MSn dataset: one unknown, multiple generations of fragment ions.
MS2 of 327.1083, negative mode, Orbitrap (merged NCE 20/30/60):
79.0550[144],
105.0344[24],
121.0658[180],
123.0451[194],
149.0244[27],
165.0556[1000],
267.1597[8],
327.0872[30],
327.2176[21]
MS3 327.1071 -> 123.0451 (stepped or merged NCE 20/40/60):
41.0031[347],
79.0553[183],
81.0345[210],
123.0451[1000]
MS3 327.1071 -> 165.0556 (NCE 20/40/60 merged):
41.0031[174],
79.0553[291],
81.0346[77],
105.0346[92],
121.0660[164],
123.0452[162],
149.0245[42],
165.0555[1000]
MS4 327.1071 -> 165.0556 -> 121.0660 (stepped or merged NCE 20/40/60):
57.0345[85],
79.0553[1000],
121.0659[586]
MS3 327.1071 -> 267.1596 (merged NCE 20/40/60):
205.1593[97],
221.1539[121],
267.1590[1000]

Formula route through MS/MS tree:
C15H19O8- -(C8H12O6)-> C7H7O2-
C15H19O8- -(C6H10O5)-> C9H9O3- -(CO2)-> C8H9O-
Precursor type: [M-H]-. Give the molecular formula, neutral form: C15H20O8. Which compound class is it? Carbohydrates and carbohydrate conjugates. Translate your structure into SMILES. c1(OC2OC(CO)C(O)C(O)C2O)cc(C)c(C(C)=O)c(O)c1.
